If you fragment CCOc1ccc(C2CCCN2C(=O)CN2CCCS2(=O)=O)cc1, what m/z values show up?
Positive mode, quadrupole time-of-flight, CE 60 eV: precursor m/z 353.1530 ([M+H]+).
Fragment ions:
Ion m/z | 70.0666 | 77.0391 | 79.0550 | 91.0546 | 103.0550 | 105.0698 | 107.0499 | 117.0706 | 119.0862 | 127.0554 | 128.0626 | 129.0709 | 131.0501 | 132.0578 | 134.0277 | 145.0659 | 147.0816
Relative intensity | 7 | 11 | 5 | 55 | 5 | 5 | 94 | 9 | 33 | 12 | 15 | 10 | 13 | 53 | 100 | 6 | 59
ion | C4H8N+ | C6H5+ | C6H7+ | C7H7+ | C8H7+ | C8H9+ | C7H7O+ | C9H9+ | C9H11+ | C10H7+ | C10H8+ | C10H9+ | C9H7O+ | C9H8O+ | C4H8NO2S+ | C10H9O+ | C10H11O+
